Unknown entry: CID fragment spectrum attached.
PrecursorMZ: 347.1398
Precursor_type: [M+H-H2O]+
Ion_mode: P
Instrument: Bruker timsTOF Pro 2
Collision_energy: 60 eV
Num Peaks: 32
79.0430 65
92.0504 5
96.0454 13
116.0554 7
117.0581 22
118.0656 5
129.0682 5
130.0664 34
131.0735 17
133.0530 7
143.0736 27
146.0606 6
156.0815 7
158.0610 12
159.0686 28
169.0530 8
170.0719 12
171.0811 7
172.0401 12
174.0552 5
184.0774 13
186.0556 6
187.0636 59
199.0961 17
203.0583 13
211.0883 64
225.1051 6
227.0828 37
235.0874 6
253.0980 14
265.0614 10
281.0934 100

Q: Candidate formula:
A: C21H20N2O4
Q: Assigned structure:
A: Cc1cc(NC(=O)C2C3C=CC(C3)C2C(=O)O)ccc1Oc1cccnc1
